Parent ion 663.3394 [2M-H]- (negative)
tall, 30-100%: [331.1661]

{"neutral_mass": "332.1736", "formula": "C18H24N2O4", "rdbe": "8", "instrument": "Bruker timsTOF Pro 2", "collision_energy": "20 eV", "ccs": "257.6"}
